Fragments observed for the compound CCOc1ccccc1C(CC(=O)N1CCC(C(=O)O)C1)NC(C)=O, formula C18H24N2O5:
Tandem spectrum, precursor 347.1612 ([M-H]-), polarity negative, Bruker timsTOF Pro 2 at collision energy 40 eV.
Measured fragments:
peak_mz <- c(114.0562, 216.1036, 119.0504, 144.0453, 244.1346, 162.0567, 190.0875, 147.0822)
relInt <- c(100, 36, 23, 11, 10, 9, 7, 5)
Collision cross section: 183.2
